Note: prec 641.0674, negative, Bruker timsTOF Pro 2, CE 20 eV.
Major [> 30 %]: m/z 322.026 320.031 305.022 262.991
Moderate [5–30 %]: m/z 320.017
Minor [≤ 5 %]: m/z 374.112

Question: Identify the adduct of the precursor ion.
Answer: [2M-H]-
Question: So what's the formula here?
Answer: C13H11ClF3NO3
Question: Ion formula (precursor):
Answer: C26H21Cl2F6N2O6-
